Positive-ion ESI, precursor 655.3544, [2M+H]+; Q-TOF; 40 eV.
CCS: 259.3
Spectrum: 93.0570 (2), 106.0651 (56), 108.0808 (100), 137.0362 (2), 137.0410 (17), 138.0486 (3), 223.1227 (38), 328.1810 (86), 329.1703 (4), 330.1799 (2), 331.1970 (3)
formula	C19H22FN3O
fragments	108.0808 C7H10N+, 106.0651 C7H8N+
smiles	Cc1cc(C(=O)N2CCN(C(C)c3cccnc3)CC2)ccc1F
